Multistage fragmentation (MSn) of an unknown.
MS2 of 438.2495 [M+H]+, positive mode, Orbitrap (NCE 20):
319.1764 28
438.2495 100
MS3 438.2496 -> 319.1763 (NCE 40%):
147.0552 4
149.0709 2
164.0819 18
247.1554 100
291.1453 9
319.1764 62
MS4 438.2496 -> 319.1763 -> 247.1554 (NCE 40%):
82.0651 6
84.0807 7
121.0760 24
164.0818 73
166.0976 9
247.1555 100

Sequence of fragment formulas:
C24H32N5O3+ -(C8H9N)-> C16H23N4O3+ -(C3H4O2)-> C13H19N4O+
Molecular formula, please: C24H31N5O3. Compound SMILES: CCOC(=O)N1CCC(NC(=O)c2ccnc(N3CCNC(c4ccccc4)C3)c2)CC1. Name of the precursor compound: ETHYL 4-[2-(3-PHENYLPIPERAZIN-1-YL)PYRIDINE-4-AMIDO]PIPERIDINE-1-CARBOXYLATE.
